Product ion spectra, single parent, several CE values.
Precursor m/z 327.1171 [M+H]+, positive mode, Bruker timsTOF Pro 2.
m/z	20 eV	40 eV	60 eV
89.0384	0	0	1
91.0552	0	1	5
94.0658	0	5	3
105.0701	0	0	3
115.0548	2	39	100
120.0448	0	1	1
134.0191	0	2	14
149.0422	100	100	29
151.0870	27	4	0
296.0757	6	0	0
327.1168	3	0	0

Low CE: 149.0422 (C9H9S+) most intense. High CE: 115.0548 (C9H7+) most intense.
{"fragments": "151.0870 C8H11N2O+, 149.0422 C9H9S+, 134.0191 C8H6S+, 115.0548 C9H7+", "formula": "C18H18N2O2S", "smiles": "CNC(=O)c1cccc(NC(=O)C2SCCc3ccccc32)c1"}
